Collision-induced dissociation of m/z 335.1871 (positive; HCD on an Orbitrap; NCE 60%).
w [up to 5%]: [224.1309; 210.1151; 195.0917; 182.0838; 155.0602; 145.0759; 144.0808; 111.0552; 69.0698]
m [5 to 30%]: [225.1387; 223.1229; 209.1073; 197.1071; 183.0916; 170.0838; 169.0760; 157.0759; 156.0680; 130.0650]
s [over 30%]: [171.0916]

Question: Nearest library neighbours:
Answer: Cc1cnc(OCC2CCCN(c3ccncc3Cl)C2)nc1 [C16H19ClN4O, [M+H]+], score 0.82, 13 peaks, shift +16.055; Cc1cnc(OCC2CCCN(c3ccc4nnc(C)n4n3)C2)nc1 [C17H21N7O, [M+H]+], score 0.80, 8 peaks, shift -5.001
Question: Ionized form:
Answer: [M+H]+
Question: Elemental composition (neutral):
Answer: C20H22N4O
Question: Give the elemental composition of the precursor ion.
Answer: C20H23N4O+
Question: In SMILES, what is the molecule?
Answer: Cc1cnc(OCC2CCCN(c3ccnc4ccccc34)C2)nc1
